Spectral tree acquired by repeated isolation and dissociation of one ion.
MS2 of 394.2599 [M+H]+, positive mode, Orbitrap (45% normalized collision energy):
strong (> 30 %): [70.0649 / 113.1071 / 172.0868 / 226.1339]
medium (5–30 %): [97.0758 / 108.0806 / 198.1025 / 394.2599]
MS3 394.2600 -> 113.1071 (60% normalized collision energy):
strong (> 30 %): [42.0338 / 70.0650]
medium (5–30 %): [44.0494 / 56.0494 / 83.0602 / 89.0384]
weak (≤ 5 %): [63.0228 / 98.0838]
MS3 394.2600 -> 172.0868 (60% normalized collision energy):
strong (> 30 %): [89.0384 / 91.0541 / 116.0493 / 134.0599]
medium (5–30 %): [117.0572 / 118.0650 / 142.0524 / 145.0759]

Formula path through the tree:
C23H32N5O+ -(C17H19N3O)-> C6H13N2+
C23H32N5O+ -(C13H22N2O)-> C10H10N3+
Question: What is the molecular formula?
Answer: C23H31N5O
Question: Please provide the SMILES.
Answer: CN1CCN(CC#CCOC2CCN(c3nc4c(cc3C#N)CCC4)CC2)CC1
